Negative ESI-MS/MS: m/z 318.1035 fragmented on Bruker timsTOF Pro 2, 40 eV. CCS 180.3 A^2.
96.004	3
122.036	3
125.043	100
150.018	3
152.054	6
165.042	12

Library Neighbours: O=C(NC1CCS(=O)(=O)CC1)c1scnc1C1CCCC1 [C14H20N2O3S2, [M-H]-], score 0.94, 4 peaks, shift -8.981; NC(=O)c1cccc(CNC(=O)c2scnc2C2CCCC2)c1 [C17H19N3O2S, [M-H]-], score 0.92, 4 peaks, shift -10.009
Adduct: [M-H]-
Neutral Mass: 319.1103
Candidate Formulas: C14H17N5O2S (+1.5 ppm), C10H22FNO7S (+2.1 ppm), C16H15F2N3O2 (-7.7 ppm), C14H14FN5O3 (+8.5 ppm); 54 CHNOPSFCl formulas within 10 ppm
Formula: C14H17N5O2S
Name: N-(4-carbamoyl-1-methyl-1H-pyrazol-3-yl)-4-cyclopentyl-1,3-thiazole-5-carboxamide
Smiles: O=C(N)c1cn(C)nc1NC(=O)c1scnc1C1CCCC1
